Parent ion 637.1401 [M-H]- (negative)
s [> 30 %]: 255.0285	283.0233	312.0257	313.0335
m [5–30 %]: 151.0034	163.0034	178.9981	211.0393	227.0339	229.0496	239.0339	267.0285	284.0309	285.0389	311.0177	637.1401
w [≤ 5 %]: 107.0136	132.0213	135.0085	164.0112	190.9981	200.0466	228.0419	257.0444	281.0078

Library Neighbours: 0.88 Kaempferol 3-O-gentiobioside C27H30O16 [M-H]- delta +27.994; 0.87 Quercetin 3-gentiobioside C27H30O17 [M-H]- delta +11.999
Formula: C28H30O17
Fragments: 313.0335 C16H9O7-, 312.0257 C16H8O7-, 285.0389 C15H9O6-, 283.0233 C15H7O6-, 255.0285 C14H7O5-
Class: Phenylpropanoids and polyketides > Flavonoids > Flavonoid glycosides
Smiles: O=c1c(OC2OC(CO)C(O)C(O)C2OC2OC(CO)C(O)C(O)C2O)c(-c2ccc(O)cc2)oc2cc3c(c(O)c12)OCO3
Instrument: Orbitrap ID-X
Collision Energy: NCE 20/45/60 merged
